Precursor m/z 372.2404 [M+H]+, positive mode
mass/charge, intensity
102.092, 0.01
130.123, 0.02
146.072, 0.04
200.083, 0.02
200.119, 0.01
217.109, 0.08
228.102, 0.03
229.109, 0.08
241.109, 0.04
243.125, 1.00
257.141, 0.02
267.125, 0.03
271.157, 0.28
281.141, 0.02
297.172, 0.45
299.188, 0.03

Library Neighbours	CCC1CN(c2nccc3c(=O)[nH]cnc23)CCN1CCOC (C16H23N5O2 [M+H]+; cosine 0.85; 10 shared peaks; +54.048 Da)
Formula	C20H29N5O2
Fragments	297.172 C17H21N4O+; 271.157 C15H19N4O+; 243.125 C13H15N4O+; 229.109 C12H13N4O+; 217.109 C11H13N4O+
Smiles	CCc1cc(=O)[nH]c(-c2ccc(N3CCN(CCOC)C(CC)C3)nc2)n1
Instrument	Bruker timsTOF Pro 2
Collision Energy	40 eV
Ccs	198.3
